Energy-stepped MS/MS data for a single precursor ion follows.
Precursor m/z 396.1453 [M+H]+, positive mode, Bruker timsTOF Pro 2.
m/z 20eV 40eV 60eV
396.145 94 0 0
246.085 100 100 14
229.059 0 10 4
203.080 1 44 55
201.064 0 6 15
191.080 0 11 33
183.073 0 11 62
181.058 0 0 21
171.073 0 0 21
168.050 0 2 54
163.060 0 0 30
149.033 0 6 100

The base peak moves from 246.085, C10H11F3N3O+, at the lowest energy to 149.033, C5H4F3N2+, at the highest.
1. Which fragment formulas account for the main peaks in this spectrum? 246.085 C10H11F3N3O+; 229.059 C10H8F3N2O+; 183.073 C9H9F2N2+; 149.033 C5H4F3N2+
2. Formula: C18H17F4N5O
3. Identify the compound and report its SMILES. N#Cc1ccc(CNC(=O)N2CCCC(c3ncc(C(F)(F)F)[nH]3)C2)cc1F
